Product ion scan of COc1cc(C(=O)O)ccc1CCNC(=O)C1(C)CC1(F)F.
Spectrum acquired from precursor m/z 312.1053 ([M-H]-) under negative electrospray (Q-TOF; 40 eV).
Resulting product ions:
<pre>
93.022/11,
94.030/23,
106.043/28,
113.028/8,
114.036/42,
118.042/20,
131.037/9,
133.053/36,
134.042/36,
150.032/11,
168.082/5,
203.095/47,
212.071/11,
213.081/5,
233.087/5,
253.093/100
</pre>
CCS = 179.4
